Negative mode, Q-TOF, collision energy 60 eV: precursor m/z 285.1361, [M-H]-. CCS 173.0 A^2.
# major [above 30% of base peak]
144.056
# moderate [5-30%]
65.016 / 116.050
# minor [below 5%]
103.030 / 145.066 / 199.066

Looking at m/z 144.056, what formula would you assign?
C8H6N3-
What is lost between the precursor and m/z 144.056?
C7H11NO2
Q: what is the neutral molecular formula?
C15H18N4O2
Calculate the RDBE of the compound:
9
functional_groups:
amide, alcohol, pyridine, piperidine, pyrazole
Q: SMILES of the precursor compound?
CC1(O)CCN(C(=O)c2cc(-c3ccncc3)[nH]n2)CC1
